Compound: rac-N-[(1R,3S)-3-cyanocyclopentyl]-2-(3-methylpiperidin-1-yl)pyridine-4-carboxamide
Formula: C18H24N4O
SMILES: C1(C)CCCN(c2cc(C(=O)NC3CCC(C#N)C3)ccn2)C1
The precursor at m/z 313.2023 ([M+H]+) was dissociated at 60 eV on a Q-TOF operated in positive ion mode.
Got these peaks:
Product m/z	Relative
150.067	1.000
133.040	0.910
121.040	0.730
78.034	0.658
243.124	0.384
105.045	0.371
138.067	0.364
107.061	0.299
93.045	0.214
145.077	0.131
95.061	0.124
148.113	0.123
131.061	0.121
190.098	0.116
123.056	0.112
176.081	0.105
119.061	0.102
231.123	0.094
218.129	0.094
CCS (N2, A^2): 178.9
